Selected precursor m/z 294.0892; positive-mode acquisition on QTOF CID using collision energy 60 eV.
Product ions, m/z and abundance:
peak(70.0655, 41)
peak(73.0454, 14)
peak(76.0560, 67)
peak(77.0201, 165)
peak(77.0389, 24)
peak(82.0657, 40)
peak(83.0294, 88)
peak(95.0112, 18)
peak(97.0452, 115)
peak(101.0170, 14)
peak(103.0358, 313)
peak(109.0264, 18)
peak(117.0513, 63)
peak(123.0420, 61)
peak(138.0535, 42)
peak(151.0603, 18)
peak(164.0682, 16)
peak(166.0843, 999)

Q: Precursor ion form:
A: [M+H]+
Q: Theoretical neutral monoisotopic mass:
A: 293.0810
Q: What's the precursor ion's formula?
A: C11H15F3N3OS+
Q: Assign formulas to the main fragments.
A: 166.0843 C7H11F3N+; 138.0535 C5H7F3N+; 123.0420 C5H6F3+; 117.0513 C6H7F2+; 103.0358 C5H5F2+; 97.0452 C6H6F+; 83.0294 C5H4F+; 77.0201 C3H3F2+
Q: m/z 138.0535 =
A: C5H7F3N+
Q: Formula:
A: C11H14F3N3OS
Q: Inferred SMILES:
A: O=C(CN1CCCC(C(F)(F)F)C1)Nc1nccs1
Q: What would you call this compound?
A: N-(1,3-thiazol-2-yl)-2-[3-(trifluoromethyl)piperidin-1-yl]acetamide
